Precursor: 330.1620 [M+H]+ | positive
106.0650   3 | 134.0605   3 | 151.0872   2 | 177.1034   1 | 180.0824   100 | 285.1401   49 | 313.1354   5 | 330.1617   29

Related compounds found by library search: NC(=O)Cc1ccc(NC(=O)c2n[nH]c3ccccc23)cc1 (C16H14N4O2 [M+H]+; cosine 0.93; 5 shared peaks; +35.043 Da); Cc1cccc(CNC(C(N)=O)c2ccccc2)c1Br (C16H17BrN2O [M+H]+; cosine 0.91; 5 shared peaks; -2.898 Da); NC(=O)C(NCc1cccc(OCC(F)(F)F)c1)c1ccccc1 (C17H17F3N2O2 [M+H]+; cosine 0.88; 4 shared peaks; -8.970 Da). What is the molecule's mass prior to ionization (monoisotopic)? 329.1540. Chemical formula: C18H20FN3O2. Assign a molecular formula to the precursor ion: C18H21FN3O2+. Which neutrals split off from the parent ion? H3N (ammonia) to 313.1354; CH3NO (formamide (or NH3 + CO)) to 285.1401. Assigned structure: NC(=O)C(NCCNC(=O)Cc1cccc(F)c1)c1ccccc1. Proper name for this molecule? 2-({2-[2-(3-fluorophenyl)acetamido]ethyl}amino)-2-phenylacetamide. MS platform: Bruker timsTOF Pro 2. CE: 20 eV. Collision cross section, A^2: 179.6.
